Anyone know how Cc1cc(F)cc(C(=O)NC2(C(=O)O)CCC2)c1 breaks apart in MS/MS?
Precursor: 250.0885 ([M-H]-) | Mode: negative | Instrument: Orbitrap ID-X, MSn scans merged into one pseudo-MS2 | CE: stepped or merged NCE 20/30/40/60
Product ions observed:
strong (>30%): 89.0395 [C7H5-] 109.0458 [C7H6F-] 151.0562 178.0669 [C10H9FNO-] 206.0981 [C12H13FNO-] 250.0878 [C13H13FNO3-]
medium (5-30%): 40.0190 [C2H2N-] 41.0031 [C2HO-] 163.0436 [C9H6FNO-] 222.0566 [C11H9FNO3-]
weak (<5%): 41.9983 [CNO-] 68.0140 [C3H2NO-]
